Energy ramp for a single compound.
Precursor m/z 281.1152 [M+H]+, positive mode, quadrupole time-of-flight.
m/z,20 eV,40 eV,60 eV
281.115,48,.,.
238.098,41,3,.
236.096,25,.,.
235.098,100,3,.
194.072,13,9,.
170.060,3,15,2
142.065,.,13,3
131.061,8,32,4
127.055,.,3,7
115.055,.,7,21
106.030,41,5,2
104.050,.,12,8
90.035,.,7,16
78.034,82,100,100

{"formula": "C14H12N6O", "name": "N-[3-(5-methyl-1H-1,2,3,4-tetrazol-1-yl)phenyl]pyridine-2-carboxamide", "smiles": "Cc1nnnn1-c1cccc(NC(=O)c2ccccn2)c1"}
